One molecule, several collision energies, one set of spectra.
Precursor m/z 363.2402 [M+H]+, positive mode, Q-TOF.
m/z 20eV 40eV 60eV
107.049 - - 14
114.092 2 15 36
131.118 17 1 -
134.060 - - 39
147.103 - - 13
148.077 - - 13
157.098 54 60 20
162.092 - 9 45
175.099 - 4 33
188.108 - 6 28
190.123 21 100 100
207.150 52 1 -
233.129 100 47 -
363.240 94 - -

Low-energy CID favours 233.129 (C13H17N2O2+), whereas high-energy CID favours 190.123 (C12H16NO+).
Major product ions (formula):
233.129 C13H17N2O2+, 207.150 C12H19N2O+, 190.123 C12H16NO+, 188.108 C12H14NO+, 175.099 C9H11N4+, 162.092 C10H12NO+, 157.098 C7H13N2O2+, 148.077 C9H10NO+
What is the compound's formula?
C19H30N4O3
Propose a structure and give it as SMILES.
COc1cccc(N2CCCC(NC(=O)NCCN3CCOCC3)C2)c1
Name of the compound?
3-[1-(3-methoxyphenyl)piperidin-3-yl]-1-[2-(morpholin-4-yl)ethyl]urea
